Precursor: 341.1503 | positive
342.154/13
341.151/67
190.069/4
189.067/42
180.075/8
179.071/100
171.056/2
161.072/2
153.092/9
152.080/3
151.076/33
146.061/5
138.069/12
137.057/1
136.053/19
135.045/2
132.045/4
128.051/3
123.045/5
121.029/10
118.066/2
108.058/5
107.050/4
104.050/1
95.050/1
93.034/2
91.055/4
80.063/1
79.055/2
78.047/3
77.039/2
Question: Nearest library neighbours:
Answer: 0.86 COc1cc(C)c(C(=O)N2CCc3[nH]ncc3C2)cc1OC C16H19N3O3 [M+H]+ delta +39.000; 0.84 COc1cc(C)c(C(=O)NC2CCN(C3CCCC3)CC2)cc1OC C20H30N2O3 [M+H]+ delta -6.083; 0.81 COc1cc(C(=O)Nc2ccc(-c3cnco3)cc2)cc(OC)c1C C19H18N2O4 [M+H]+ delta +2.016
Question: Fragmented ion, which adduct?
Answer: [M+H]+
Question: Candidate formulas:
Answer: C12H20N8O2S (+0.1 ppm), C19H20N2O4 (+2.1 ppm), C13H29N2O2PS2 (+6.5 ppm), C9H21ClF4N6O (+8.4 ppm); 61 CHNOPSFCl formulas within 10 ppm
Question: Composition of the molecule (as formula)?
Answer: C19H20N2O4
Question: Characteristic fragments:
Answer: 91.055 = benzyl/tropylium
Question: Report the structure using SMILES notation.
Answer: c1c(OC)c(OC)cc(C)c1C(=O)Nc1ccc2c(c1)C(=O)NCC2
Question: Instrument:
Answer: Bruker timsTOF Pro 2
Question: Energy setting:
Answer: 20/40/60 eV combined
Question: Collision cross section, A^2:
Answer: 191.0
